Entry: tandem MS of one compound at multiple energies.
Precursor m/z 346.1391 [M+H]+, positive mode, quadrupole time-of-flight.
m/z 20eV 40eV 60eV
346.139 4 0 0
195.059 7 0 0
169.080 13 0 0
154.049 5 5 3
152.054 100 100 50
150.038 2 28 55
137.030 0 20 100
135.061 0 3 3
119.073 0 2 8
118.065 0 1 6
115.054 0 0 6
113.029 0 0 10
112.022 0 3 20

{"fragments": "150.038 C8H8NS+; 137.030 C7H7NS+; 113.029 C5H7NS+; 112.022 C5H6NS+", "formula": "C18H20FN3OS", "smiles": "Cc1csc(C(NC(=O)NC2(c3ccccc3F)CC2)C2CC2)n1"}
